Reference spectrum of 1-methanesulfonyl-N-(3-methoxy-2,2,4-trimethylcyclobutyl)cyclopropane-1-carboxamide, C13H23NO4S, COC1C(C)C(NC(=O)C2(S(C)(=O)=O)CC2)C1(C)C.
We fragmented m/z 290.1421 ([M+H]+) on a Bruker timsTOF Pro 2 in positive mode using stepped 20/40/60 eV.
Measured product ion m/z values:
strong (>30%): 95.086 [C7H11+] 147.012 [C5H7O3S+] 258.116 [C12H20NO3S+]
medium (5-30%): 67.055 [C5H7+] 78.984 [CH3O2S+] 93.070 [C7H9+] 164.037 [C5H10NO3S+]
weak (<5%): 127.113 [C8H15O+]
Collision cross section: 165.5
